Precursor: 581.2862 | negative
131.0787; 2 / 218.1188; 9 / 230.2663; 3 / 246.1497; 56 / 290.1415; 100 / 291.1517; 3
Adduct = [2M-H]-
Formula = C16H21NO4
Smiles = Cc1ccc(NC(=O)C2OCCC2C(C)C)cc1C(=O)O
Instrument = Bruker timsTOF Pro 2
Collision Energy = 40 eV
Ccs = 233.9
